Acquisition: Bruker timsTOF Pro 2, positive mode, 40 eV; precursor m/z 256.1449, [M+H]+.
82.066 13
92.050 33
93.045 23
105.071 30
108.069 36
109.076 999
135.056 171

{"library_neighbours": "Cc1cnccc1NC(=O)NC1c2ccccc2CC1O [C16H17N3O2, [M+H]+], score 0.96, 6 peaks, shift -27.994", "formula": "C15H17N3O", "fragments": "135.056 C7H7N2O+, 109.076 C6H9N2+, 108.069 C6H8N2+, 105.071 C8H9+, 92.050 C6H6N+", "groups": "urea; benzene ring; pyridine", "smiles": "Cc1ccccc1CNC(=O)Nc1ccncc1C"}
